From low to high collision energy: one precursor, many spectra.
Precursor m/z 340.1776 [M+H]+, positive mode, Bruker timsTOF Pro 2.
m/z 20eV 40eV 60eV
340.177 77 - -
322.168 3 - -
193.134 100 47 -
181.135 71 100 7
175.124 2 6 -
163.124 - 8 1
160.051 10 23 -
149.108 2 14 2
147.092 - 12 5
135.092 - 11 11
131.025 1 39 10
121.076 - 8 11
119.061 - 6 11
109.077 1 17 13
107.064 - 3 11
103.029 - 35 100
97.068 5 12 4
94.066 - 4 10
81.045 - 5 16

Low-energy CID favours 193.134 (C11H17N2O+), whereas high-energy CID favours 103.029 (C6H3N2+).
Q: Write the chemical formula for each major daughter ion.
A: 193.134 C11H17N2O+; 181.135 C10H17N2O+; 160.051 C8H6N3O+; 149.108 C9H13N2+; 147.092 C9H11N2+; 135.092 C8H11N2+; 131.025 C7H3N2O+; 121.076 C7H9N2+
Q: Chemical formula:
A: C18H21N5O2
Q: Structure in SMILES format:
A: CCn1nccc1C1OCCCC1CNC(=O)c1cc(C#N)ccn1
